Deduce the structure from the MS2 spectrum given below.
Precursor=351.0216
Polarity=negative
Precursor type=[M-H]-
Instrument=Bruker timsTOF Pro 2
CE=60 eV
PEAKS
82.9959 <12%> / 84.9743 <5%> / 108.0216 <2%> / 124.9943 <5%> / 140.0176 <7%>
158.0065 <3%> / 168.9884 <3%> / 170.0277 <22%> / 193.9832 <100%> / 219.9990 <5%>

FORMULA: C15H13ClN2O4S
SMILES: C1OCCN(C(=O)c2csc(-c3ccc(Cl)cc3)n2)C1C(=O)O
